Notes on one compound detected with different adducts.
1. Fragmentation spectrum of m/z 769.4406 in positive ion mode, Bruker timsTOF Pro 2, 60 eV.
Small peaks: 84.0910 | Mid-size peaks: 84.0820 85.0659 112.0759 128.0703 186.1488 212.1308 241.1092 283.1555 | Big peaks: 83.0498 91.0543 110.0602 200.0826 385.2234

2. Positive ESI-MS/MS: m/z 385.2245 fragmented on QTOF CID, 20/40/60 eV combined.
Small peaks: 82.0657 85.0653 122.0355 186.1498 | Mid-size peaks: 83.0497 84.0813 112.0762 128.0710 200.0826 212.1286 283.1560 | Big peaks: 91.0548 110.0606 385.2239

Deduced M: 384.2167 from 769.4406 as [2M+H]+, 384.2172 from 385.2245 as [M+H]+.
Question: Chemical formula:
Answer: C21H28N4O3
Question: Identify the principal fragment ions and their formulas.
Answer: from the [2M+H]+ precursor, 385.2234 C21H29N4O3+, 200.0826 C11H10N3O+, 110.0602 C6H8NO+, 91.0543 C7H7+, 83.0498 C5H7O+
Question: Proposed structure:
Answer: O=C(Nc1cnn(Cc2ccccc2)c1)N1CCC(OCC2CCOC2)CC1
